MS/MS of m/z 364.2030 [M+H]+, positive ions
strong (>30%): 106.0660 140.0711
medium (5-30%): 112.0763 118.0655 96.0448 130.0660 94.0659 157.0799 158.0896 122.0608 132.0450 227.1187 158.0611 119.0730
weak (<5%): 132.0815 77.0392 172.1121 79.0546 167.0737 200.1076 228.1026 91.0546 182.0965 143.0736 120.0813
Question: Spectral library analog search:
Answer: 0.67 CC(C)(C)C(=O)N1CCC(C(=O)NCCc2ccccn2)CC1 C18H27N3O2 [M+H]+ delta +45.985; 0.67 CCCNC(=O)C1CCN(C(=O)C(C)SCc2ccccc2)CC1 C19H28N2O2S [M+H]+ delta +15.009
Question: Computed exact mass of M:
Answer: 363.1947
Question: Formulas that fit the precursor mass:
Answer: C21H30ClNO2 (-2.2 ppm), C22H25N3O2 (+2.9 ppm), C17H31FNO4P (-4.8 ppm); 41 CHNOPSFCl formulas within 10 ppm
Question: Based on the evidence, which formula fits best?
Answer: C22H25N3O2
Question: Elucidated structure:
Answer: CC1CC(C(=O)Nc2ccccc2CN2CCc3ccccc32)CC(=O)N1
Question: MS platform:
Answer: Bruker timsTOF Pro 2
Question: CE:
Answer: 60 eV
